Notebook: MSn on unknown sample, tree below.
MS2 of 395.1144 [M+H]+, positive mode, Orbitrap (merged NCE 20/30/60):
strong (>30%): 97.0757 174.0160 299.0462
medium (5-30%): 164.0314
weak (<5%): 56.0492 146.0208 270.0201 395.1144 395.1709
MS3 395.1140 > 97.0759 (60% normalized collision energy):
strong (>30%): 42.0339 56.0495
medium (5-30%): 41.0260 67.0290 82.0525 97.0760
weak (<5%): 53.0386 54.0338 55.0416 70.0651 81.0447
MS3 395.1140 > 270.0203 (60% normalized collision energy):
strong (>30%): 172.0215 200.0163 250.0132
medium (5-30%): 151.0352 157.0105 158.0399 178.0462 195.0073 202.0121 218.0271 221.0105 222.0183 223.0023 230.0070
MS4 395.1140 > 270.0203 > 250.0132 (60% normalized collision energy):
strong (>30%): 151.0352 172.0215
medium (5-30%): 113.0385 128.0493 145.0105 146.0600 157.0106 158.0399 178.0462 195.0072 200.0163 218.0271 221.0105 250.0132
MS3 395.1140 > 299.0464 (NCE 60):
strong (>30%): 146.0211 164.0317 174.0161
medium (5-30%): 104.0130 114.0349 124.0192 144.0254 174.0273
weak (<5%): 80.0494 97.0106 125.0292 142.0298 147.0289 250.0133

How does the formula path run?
C18H18F3N4OS+ -(C13H9F3N2OS)-> C5H9N2+
C18H18F3N4OS+ -(C5H8N2)-> C13H10F3N2OS+
Question: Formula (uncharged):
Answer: C18H17F3N4OS
Question: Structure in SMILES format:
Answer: Cc1cc(C)n(C(CNC(=O)c2ccc(C(F)(F)F)nc2)c2ccsc2)n1
